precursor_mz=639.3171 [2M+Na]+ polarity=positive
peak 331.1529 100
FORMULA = C18H20N4O
INSTRUMENT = Bruker timsTOF Pro 2
COLLISION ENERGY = stepped 20/40/60 eV
CCS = 248.5
